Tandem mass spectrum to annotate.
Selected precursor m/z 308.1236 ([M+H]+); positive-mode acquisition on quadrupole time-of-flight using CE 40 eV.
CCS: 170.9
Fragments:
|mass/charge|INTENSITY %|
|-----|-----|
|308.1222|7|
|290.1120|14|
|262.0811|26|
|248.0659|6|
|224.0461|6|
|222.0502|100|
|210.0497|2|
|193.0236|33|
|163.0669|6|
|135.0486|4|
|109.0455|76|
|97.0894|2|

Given [M+H]+, one obtains M = 308.1236 - 1.0073 = 307.1163 Da.
Candidate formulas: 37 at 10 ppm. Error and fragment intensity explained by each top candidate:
C15H18FN3OS +2.8 ppm, 98%
C14H20ClF2NO2 +4.1 ppm, 98%
C13H20F2NO3P +4.7 ppm, 98%
C7H14F5N7O -5.5 ppm, 98%
Fragment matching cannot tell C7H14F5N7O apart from C15H18FN3OS; the correct formula is C15H18FN3OS (+2.8 ppm, RDBE 8).
Major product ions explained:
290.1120 C15H17FN3S+, loss of water (H2O)
262.0811 C13H13FN3S+, loss of C2H6O
222.0502 C10H9FN3S+, loss of C5H10O
193.0236 C9H6FN2S+, loss of C6H13NO
109.0455 C7H6F+, loss of C8H13N3OS; fluorobenzyl
Answer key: 1-{5-[(4-fluorophenyl)methyl]-1,3,4-thiadiazol-2-yl}-4-methylpiperidin-3-ol (C15H18FN3OS); SMILES CC1CCN(c2nnc(Cc3ccc(F)cc3)s2)CC1O
